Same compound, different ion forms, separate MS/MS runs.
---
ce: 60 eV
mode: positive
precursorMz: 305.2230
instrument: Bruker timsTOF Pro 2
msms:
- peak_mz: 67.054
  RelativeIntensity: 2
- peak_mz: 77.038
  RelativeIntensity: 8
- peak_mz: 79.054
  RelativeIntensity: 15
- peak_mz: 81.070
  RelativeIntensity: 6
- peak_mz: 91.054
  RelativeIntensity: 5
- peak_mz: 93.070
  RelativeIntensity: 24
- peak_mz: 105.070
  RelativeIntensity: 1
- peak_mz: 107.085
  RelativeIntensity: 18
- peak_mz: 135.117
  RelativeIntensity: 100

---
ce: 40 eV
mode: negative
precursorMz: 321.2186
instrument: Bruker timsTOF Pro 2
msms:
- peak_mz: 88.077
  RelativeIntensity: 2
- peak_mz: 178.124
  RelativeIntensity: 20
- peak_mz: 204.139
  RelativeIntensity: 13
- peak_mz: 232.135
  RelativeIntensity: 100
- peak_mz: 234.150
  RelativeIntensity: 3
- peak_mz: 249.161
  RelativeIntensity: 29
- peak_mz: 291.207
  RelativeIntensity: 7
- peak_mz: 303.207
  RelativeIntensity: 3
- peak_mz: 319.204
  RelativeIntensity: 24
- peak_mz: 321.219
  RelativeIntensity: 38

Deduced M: 322.2263 from 305.2230 as [M+H-H2O]+, 322.2259 from 321.2186 as [M-H]-.
Formula	C18H30N2O3
Fragments	from the [M-H]- precursor, 291.207 C17H27N2O2-, 249.161 C14H21N2O2-, 232.135 C14H18NO2-, 204.139 C13H18NO-, 178.124 C11H16NO-
Smiles	N(C(=O)C12CC3CC(CC(C3)C1)C2)C(C)C(=O)NC(C)(C)CO
